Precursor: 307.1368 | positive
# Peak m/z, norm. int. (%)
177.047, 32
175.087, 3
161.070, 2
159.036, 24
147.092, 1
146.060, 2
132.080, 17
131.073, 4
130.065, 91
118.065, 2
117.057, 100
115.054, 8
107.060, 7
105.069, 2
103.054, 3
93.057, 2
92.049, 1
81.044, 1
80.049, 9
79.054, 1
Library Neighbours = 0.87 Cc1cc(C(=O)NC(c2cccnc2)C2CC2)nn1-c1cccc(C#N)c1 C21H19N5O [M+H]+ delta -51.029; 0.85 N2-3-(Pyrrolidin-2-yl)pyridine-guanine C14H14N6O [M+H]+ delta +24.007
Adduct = [M+H]+
Formula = C15H16F2N4O
Precursor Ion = C15H17F2N4O+
Smiles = Cn1nc(C(=O)NC(c2cccnc2)C2CC2)cc1C(F)F
Instrument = Orbitrap ID-X
Collision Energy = NCE 60
